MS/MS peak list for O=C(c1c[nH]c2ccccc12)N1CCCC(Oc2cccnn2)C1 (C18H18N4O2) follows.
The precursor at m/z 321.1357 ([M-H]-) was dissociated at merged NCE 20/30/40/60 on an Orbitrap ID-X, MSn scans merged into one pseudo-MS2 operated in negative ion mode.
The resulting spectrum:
m/z;norm. int. %
41.0031;33
49.0082;2
67.0188;9
95.0248;100
225.1032;7
321.1357;12
